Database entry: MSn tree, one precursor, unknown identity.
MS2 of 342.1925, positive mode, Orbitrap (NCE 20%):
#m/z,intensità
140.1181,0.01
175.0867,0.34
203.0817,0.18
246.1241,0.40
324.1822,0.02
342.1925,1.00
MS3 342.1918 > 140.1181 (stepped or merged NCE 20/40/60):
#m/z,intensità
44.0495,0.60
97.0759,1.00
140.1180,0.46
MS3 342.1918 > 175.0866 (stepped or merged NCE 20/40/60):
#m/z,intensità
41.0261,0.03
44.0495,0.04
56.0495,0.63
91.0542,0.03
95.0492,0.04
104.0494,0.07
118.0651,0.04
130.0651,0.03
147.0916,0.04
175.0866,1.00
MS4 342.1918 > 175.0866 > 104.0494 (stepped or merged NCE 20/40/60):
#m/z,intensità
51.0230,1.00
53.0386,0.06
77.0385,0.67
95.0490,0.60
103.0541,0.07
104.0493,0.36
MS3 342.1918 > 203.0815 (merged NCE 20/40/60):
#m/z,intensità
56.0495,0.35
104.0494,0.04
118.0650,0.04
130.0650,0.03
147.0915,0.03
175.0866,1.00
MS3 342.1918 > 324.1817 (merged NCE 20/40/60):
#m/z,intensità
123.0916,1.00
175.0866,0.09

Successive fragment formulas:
C18H24N5O2+ -(C11H10N2O2)-> C7H14N3+
C18H24N5O2+ -(C8H13N3O)-> C10H11N2O+ -(C3H5NO)-> C7H6N+
C18H24N5O2+ -(C7H13N3)-> C11H11N2O2+
C18H24N5O2+ -(H2O)-> C18H22N5O+
ADDUCT: [M+H]+
FORMULA: C18H23N5O2
SMILES: c1(C)cc(C)nn1CCNC(=O)CN1CCN(c2ccccc2)C1=O
